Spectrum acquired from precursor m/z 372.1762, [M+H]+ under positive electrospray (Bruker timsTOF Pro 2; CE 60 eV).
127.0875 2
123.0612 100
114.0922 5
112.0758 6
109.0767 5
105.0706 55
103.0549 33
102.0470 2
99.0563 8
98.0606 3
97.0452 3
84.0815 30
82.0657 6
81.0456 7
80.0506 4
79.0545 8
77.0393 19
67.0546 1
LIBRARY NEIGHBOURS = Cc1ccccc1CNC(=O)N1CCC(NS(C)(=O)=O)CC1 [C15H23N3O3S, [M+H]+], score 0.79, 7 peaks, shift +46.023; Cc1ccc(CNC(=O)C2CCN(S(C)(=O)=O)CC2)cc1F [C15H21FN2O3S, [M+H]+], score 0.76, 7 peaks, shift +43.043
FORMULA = C17H26FN3O3S
FRAGMENTS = 123.0612 C8H8F+; 112.0758 C6H10NO+; 99.0563 C4H7N2O+; 84.0815 C5H10N+; 82.0657 C5H8N+
NAME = N-[(3-fluoro-4-methylphenyl)methyl]-4-(propane-1-sulfonamido)piperidine-1-carboxamide
SMILES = CCCS(=O)(=O)NC1CCN(C(=O)NCc2ccc(C)c(F)c2)CC1
